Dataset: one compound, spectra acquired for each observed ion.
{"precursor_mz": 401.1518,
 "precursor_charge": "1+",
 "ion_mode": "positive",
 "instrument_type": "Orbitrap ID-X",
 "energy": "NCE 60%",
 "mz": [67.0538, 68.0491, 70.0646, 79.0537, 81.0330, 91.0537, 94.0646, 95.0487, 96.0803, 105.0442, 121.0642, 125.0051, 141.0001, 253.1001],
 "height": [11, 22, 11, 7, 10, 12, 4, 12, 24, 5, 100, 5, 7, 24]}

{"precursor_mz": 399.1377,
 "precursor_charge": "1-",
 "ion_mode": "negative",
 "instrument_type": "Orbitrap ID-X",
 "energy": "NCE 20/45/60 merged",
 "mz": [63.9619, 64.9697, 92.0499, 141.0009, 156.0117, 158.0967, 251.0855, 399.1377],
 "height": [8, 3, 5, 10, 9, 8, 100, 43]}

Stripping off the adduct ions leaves 400.1445 from 401.1518 as [M+H]+, 400.1450 from 399.1377 as [M-H]-.
formula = C21H24N2O4S
fragments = from the [M-H]- precursor, 251.0855 C12H15N2O2S-, 158.0967 C11H12N-, 156.0117 C6H6NO2S-, 141.0009 C6H5O2S-, 63.9619 O2S-
smiles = COc1cccc(CC(=O)N2CC3CC2CC3NS(=O)(=O)c2ccccc2)c1
